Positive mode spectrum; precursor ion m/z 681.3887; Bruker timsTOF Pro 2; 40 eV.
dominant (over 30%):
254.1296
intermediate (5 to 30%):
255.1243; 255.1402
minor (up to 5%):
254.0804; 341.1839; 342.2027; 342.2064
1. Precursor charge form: [2M+H]+
2. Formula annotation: C19H24N4O2
3. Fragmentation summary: 255.1243 C14H15N4O+, 254.1296 C15H16N3O+
4. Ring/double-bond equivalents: 10
5. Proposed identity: N-{4-[(morpholin-4-yl)methyl]phenyl}-4,5,6,7-tetrahydro-2H-indazole-3-carboxamide
6. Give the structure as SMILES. O=C(Nc1ccc(CN2CCOCC2)cc1)c1[nH]nc2c1CCCC2
